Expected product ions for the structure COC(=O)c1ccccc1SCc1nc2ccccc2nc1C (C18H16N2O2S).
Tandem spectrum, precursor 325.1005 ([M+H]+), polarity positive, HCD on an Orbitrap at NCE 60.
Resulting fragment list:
<pre>
> {157.0756, 1000}
> {158.0835, 369}
> {156.0679, 283}
> {130.0648, 102}
> {142.0523, 70}
> {175.0864, 43}
> {117.0570, 42}
> {232.0994, 27}
> {131.0601, 26}
> {143.0601, 21}
> {132.0679, 21}
</pre>
